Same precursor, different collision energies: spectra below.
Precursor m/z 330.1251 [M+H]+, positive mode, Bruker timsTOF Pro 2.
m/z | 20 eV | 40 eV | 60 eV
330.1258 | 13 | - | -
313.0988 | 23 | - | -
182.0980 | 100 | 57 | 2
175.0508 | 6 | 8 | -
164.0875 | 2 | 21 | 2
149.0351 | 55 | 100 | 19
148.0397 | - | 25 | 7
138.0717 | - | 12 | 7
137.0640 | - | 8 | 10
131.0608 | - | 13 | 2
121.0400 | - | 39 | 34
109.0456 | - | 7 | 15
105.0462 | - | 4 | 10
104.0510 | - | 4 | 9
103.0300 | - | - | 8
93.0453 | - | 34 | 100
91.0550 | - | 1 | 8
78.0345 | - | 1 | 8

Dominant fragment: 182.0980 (C10H13FNO+) at low energy, 93.0453 (C5H5N2+) at high energy.
- Fragment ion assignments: 313.0988 C17H14FN2O3+; 182.0980 C10H13FNO+; 164.0875 C10H11FN+; 149.0351 C7H5N2O2+; 148.0397 C8H6NO2+; 138.0717 C8H9FN+; 131.0608 C8H7N2+; 121.0400 C6H5N2O+
- Formula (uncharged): C17H16FN3O3
- Structure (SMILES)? NC(=O)c1ncccc1C(=O)N1CCOC(c2ccccc2F)C1
